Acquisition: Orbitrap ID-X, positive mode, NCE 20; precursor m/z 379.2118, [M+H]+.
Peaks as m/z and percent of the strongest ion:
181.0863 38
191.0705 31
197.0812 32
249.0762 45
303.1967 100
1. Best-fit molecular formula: C21H30O6
2. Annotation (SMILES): CCCCCCCCCC(=CC1=C(C)C(=O)C(OC)=C(OC)C1=O)C(=O)O
